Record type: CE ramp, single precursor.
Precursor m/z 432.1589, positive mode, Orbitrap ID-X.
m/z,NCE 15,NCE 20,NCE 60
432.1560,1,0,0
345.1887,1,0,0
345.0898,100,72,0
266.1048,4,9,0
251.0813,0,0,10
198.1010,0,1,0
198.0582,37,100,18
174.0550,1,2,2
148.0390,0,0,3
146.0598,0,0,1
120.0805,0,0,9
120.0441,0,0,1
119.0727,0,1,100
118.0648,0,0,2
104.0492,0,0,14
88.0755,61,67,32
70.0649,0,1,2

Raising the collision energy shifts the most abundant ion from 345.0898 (C17H17N2O4S+) to 119.0727 (C8H9N+).
ADDUCT: [M+H]+
FRAGMENTS: 345.0898 C17H17N2O4S+, 198.0582 C9H12NO2S+, 119.0727 C8H9N+, 104.0492 C7H6N+, 88.0755 C4H10NO+
FORMULA: C21H25N3O5S
NAME: 2-[(methylsulfonyl)anilino]-N-[2-(4-morpholinylcarbonyl)phenyl]propanamide
SMILES: c1ccccc1N(C(C)C(=O)Nc1ccccc1C(=O)N1CCOCC1)S(C)(=O)=O
